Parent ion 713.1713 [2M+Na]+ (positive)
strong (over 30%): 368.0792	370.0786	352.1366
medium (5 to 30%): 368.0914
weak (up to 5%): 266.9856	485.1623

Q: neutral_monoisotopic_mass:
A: 345.0914
Q: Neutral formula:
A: C14H20ClN3O3S
Q: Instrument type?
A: Bruker timsTOF Pro 2
Q: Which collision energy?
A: 40 eV
Q: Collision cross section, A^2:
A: 234.7
